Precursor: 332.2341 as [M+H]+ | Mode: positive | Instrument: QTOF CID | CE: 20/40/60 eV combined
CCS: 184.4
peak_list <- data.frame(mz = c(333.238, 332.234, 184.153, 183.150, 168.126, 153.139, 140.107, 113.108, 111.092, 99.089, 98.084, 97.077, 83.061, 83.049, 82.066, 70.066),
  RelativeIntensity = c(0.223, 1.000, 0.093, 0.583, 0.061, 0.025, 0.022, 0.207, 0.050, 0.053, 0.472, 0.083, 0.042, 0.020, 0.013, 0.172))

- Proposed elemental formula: C19H29N3O2
- Report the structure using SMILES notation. Cc1cccc(C)c1NC(=O)CN1CCN(CC2CCOC2)CC1
- Compound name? N-(2,6-dimethylphenyl)-2-{4-[(oxolan-3-yl)methyl]piperazin-1-yl}acetamide
